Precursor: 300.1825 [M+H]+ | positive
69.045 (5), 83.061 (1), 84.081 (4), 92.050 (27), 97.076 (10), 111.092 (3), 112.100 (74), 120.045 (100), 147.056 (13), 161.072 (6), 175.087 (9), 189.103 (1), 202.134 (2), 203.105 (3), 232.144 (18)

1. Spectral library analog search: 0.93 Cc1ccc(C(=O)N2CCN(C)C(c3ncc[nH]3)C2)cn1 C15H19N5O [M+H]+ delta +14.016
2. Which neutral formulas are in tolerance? C16H21N5O (+2.0 ppm), C11H21F4N5 (+6.4 ppm), C13H25N5OS (-9.2 ppm); 17 CHNOPSFCl formulas within 10 ppm
3. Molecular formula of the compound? C16H21N5O
4. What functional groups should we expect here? amide; tertiary amine; pyridine; piperazine; imidazole
5. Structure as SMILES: CCN1CCN(C(=O)c2ccc(C)nc2)CC1c1ncc[nH]1
6. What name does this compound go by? 1-ethyl-2-(1H-imidazol-2-yl)-4-(6-methylpyridine-3-carbonyl)piperazine
7. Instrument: Bruker timsTOF Pro 2
8. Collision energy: 40 eV
9. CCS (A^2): 170.6
